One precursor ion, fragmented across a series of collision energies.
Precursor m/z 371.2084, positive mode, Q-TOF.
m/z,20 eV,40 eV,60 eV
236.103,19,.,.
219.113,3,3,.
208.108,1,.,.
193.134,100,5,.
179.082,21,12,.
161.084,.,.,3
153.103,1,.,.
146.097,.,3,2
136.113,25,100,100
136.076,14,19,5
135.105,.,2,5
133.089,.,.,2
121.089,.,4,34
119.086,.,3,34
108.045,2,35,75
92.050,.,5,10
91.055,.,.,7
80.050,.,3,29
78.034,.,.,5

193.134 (C11H17N2O+) rules the low-energy spectrum, and 136.113 (C9H14N+) rules the high-energy one.
Which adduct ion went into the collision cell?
[M+H]+
Which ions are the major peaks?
236.103 C11H14N3O3+, 193.134 C11H17N2O+, 179.082 C9H11N2O2+, 136.113 C9H14N+, 136.076 C8H10NO+, 121.089 C8H11N+, 119.086 C9H11+, 108.045 C6H6NO+
Molecular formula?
C20H26N4O3
Assigned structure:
CCOc1ncccc1CNC(=O)NCC(=O)Nc1c(C)cc(C)cc1C
